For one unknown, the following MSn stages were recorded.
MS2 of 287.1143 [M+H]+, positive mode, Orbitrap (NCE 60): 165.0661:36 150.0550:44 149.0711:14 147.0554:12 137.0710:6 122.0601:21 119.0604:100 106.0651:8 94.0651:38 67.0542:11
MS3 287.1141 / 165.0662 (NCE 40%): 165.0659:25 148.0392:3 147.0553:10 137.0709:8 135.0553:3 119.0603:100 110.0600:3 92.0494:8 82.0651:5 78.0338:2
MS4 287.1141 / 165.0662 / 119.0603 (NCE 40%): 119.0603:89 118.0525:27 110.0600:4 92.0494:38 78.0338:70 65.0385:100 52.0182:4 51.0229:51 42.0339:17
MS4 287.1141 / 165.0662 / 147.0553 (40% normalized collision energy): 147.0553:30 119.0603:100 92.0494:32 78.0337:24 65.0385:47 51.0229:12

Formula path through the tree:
C14H15N4O3+, minus C6H6N2O gives C8H9N2O2+, minus CH2O2 gives C7H7N2+
C14H15N4O3+, minus C6H6N2O gives C8H9N2O2+, minus H2O gives C8H7N2O+
{"formula": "C14H14N4O3", "smiles": "Cc1ncc(CO)c(C=NNC(=O)c2ccncc2)c1O", "name": "Pyridoxal isonicotinoyl hydrazone"}
